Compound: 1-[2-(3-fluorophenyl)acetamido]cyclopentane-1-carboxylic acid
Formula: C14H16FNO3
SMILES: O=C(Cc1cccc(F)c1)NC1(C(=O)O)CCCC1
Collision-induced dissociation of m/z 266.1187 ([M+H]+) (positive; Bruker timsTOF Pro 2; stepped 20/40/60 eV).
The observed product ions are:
strong (>30%): 84.081 109.045
medium (5-30%): 67.055 83.029 130.087 220.113
Ion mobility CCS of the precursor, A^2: 154.5
